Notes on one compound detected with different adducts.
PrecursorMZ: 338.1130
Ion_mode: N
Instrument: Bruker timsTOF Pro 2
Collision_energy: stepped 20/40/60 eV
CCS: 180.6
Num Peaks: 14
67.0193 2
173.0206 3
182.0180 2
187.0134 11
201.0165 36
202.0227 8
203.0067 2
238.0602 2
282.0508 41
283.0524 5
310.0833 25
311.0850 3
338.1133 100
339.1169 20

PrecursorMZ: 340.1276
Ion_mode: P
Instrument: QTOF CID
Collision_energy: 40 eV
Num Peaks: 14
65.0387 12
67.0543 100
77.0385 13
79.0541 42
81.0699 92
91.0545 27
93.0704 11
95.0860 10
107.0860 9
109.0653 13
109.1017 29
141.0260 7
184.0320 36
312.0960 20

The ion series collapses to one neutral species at 339.1203 from 338.1130 as [M-H]-; 339.1203 from 340.1276 as [M+H]+.
Formula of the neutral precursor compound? C16H16F3N3O2. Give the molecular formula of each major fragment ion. from the [M+H]+ precursor, 184.0320 C7H4F2N3O+; 109.1017 C8H13+; 81.0699 C6H9+; 79.0541 C6H7+; 67.0543 C5H7+. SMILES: c1(C(F)(F)F)ccc(-c2noc(C3(C4CCC4)CCC3)n2)c(=O)[nH]1.
